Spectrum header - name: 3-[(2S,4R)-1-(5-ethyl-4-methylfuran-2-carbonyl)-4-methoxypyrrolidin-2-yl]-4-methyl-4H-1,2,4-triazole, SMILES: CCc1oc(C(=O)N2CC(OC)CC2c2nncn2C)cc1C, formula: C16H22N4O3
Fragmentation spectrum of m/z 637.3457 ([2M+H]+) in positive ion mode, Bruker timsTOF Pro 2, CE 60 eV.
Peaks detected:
319.176 | 7 C16H23N4O3+; 236.129 | 21 C13H18NO3+; 220.108 | 7; 137.061 | 100 C8H9O2+; 111.077 | 3 C5H9N3+; 84.054 | 5 C3H6N3+
CCS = 239.9
